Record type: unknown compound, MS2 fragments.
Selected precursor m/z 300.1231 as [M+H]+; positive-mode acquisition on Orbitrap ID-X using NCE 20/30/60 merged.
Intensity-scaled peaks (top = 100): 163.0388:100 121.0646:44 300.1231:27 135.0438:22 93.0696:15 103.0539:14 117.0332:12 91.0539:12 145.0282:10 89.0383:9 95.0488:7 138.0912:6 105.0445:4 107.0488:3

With [M+H]+ as the ion type, we get M = 300.1231 - 1.0073 = 299.1158.
17 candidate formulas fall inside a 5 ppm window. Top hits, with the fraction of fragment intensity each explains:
C17H17NO4 +0.2 ppm, 99%
C15H19F2NOS +0.9 ppm, 86%
C12H18ClN5O2 +3.1 ppm, 96%
C14H18FNO5 -3.6 ppm, 95%
C11H18N5O3P +3.7 ppm, 100%
Parsimony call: C17H17NO4 (+0.2 ppm, RDBE 10) beats C11H18N5O3P, which covers the fragments equally but needs more heteroatom kinds.
Assign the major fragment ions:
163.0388 C9H7O3+, loss of C8H11NO; caffeoyl acylium
135.0438 C8H7O2+, loss of C9H11NO2
121.0646 C8H9O+, loss of C9H9NO3
103.0539 C8H7+, loss of C9H11NO4
93.0696 C7H9+, loss of C10H9NO4
Fragmentation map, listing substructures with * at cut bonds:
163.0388 *C(=O)C=Cc1ccc(O)c(O)c1
135.0438 *C=Cc1ccc(O)c(O)c1
121.0646 *CCc1ccc(O)cc1
103.0539 *CCc1ccc(*)cc1
Q: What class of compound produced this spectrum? Phenylpropanoids and polyketides > Cinnamic acids and derivatives
Which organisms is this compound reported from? Lycium chinense, Limoniastrum guyonianum, among others
Matched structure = n-trans-caffeoyltyramine, C17H17NO4, O=C(C=Cc1ccc(O)c(O)c1)NCCc1ccc(O)cc1
